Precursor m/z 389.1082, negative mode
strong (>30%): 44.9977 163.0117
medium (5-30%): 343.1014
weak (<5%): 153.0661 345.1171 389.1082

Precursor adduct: [M+HCOO]-. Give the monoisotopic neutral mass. 344.1096. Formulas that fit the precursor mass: C10H21ClN4O7 (+0.4 ppm), C14H15F3N4O3 (+1.1 ppm), C18H18FN2O2P (+2.9 ppm), C10H17N8O4P (-3.0 ppm); 42 CHNOPSFCl formulas within 5 ppm. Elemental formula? C14H15F3N4O3. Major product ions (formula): 345.1171 C14H16F3N4O3-, 343.1014 C14H14F3N4O3-. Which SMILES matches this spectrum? Cc1noc(C)c1CC(=O)NCCn1nc(C(F)(F)F)ccc1=O. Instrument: Orbitrap ID-X. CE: NCE 15.
